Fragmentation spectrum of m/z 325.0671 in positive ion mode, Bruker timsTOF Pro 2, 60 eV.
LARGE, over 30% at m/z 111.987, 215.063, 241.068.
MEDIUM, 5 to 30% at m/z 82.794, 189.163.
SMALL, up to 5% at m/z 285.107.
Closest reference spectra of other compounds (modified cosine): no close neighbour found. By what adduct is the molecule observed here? [M+H]+. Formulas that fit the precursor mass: C11H20ClF3OS2 (+0.6 ppm), C14H16N2O3S2 (-1.3 ppm), C10H17Cl2F3N2O2 (-6.5 ppm); 95 CHNOPSFCl formulas within 10 ppm. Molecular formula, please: C14H16N2O3S2. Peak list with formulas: 215.063 C12H11N2S+. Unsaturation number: 8. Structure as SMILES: CCN(C(=O)c1cscn1)c1ccccc1S(=O)(=O)CC. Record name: N-[2-(ethanesulfonyl)phenyl]-N-ethyl-1,3-thiazole-4-carboxamide.
